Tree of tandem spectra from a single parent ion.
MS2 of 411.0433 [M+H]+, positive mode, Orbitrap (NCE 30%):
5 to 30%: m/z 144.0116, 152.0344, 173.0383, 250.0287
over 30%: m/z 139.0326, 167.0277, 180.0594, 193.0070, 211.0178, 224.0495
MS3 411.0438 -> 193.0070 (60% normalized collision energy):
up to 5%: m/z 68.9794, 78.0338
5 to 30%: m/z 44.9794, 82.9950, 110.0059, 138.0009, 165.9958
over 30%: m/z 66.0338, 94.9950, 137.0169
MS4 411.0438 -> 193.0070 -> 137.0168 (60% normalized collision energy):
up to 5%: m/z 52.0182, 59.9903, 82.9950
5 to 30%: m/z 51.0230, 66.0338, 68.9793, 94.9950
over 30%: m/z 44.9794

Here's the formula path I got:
C15H15N4O6S2+ -(C7H10N2O4S)-> C8H5N2O2S+ -(C2O2)-> C6H5N2S+
Question: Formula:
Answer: C15H14N4O6S2
Question: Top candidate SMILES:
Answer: Nc1nc(C(=CCC(=O)O)C(=O)NC2C(=O)N3C(C(=O)O)=CCSC23)cs1
Question: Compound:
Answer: ceftibuten
